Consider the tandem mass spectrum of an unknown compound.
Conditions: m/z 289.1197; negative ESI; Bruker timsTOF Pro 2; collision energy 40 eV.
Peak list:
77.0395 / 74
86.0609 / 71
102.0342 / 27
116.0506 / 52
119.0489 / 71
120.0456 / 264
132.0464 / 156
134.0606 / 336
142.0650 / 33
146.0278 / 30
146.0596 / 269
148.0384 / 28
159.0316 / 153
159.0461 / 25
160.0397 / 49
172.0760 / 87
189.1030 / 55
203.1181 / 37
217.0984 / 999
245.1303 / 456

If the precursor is [M-H]-, then M = 289.1197 + 1.0073 = 290.1270 Da.
Searched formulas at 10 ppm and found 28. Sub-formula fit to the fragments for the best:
C15H18N2O4 +1.1 ppm, 96%
C8H18N8O2S -1.3 ppm, 92%
C9H19N6O3P +4.7 ppm, 95%
C8H15FN8O3 +6.4 ppm, 94%
Consensus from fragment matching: C15H18N2O4 (+1.1 ppm error, RDBE 8).
Assign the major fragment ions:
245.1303 C14H17N2O2-, loss of carbon dioxide (CO2)
217.0984 C12H13N2O2-, loss of C3H4O2
146.0596 C9H8NO-, loss of C6H9NO3
134.0606 C8H8NO-, loss of C7H9NO3
120.0456 C7H6NO-, loss of C8H11NO3
Structural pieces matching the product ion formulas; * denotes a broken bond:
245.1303 *c1cccc(C(=O)N2CCCN(CC)C(=O)C2)c1
217.0984 *c1cccc(C(=O)N2CCCN(*)C(=O)C2)c1
Taken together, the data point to 3-(4-ethyl-3-oxo-1,4-diazepane-1-carbonyl)benzoic acid (C15H18N2O4; CCN1CCCN(C(=O)c2cccc(C(=O)O)c2)CC1=O).
